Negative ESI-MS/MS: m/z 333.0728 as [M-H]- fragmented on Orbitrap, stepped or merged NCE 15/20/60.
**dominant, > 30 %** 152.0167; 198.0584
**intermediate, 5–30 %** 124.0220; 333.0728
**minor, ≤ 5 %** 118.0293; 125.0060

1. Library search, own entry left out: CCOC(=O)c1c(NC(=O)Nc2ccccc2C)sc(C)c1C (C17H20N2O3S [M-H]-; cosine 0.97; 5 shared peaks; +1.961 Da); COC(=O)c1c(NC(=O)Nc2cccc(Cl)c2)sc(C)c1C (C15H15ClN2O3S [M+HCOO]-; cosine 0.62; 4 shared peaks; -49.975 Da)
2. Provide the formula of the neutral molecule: C16H18N2O2S2
3. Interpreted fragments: 198.0584 C9H12NO2S-, 152.0167 C7H6NOS-, 124.0220 C6H6NS-
4. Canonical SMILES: CCOC(=O)c1c(NC(=S)Nc2ccccc2)sc(C)c1C
